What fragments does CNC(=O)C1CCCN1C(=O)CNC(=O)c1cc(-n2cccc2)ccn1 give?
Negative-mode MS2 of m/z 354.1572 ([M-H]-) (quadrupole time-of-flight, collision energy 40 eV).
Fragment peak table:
strong (>30%): m/z 127.087, 143.061, 153.066, 181.065, 182.072, 226.063
medium (5-30%): m/z 113.034, 142.040, 155.060, 186.067, 200.084, 257.105
CCS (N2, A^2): 190.9
